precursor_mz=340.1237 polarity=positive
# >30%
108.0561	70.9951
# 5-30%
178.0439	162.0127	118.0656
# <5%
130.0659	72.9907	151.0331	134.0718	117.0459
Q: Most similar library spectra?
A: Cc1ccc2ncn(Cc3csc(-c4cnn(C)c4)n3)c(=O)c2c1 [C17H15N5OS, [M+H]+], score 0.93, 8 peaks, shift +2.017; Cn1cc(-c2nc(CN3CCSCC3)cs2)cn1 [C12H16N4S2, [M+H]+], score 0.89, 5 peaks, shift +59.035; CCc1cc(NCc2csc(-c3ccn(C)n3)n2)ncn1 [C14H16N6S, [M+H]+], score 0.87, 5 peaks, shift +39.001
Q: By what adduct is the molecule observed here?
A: [M+H]+
Q: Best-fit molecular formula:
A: C17H17N5OS
Q: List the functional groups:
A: amide; aniline nitrogen; benzene ring; pyrazole; thiazole
Q: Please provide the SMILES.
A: Cn1cc(-c2nc(CN3c4ccccc4CC3C(N)=O)cs2)cn1
Q: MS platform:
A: Bruker timsTOF Pro 2
Q: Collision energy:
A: 60 eV
Q: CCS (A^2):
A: 178.6
